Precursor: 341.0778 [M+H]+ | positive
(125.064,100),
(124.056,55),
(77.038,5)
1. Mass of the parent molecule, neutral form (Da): 340.0693
2. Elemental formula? C15H14F2N2O3S
3. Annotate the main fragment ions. 124.056 C7H7FN+; 77.038 C6H5+
4. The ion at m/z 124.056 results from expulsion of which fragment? C8H8FNO3S
5. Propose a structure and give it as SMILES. CC(=O)Nc1cc(S(=O)(=O)N(C)c2ccccc2F)ccc1F
6. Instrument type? Bruker timsTOF Pro 2
7. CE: stepped 20/40/60 eV
8. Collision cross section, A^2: 165.9
